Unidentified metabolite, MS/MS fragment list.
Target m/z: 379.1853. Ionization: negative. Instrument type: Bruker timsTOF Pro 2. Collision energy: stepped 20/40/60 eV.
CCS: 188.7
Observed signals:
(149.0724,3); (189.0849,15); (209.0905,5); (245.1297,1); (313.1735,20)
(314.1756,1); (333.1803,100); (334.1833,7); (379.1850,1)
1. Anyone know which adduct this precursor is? [M+HCOO]-
2. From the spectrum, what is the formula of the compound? C16H25F3N2O2
3. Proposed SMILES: O=C(NC1C2CCC(C2)C1CO)C1CCN(CC(F)(F)F)CC1
